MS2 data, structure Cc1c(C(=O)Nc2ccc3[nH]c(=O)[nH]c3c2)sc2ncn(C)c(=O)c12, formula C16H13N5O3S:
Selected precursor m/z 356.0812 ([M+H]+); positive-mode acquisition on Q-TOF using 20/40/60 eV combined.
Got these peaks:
big peaks (30-100%): 181.0434 [C8H9N2OS+] / 207.0229 [C9H7N2O2S+] / 356.0823 [C16H14N5O3S+] | mid-size peaks (5-30%): 138.0011 / 140.0172 / 148.0514 [C7H6N3O+] / 179.0278 [C8H7N2OS+] / 209.0192 | small peaks (0-5%): 110.0062 / 122.0062 / 124.0219 / 135.0557 [C7H7N2O+]
